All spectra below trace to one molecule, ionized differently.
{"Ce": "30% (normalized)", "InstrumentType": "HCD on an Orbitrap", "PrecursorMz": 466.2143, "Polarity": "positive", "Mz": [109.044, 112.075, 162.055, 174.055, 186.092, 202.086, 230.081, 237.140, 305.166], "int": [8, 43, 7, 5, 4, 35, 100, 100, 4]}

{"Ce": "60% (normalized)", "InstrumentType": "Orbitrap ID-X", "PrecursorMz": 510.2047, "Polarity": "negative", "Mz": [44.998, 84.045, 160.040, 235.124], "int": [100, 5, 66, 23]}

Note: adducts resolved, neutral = 465.2070 from 466.2143 as [M+H]+; 465.2065 from 510.2047 as [M+HCOO]-.
{"formula": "C26H28FN3O4", "fragments": "from the [M+H]+ precursor, 237.140 C13H18FN2O+, 230.081 C13H12NO3+, 202.086 C12H12NO2+, 112.075 C6H10NO+, 109.044 C7H6F+", "smiles": "Cc1ccc2c(c1)C(=O)N(CCCC(=O)N1CCC(C(=O)NCc3ccc(F)cc3)CC1)C2=O"}
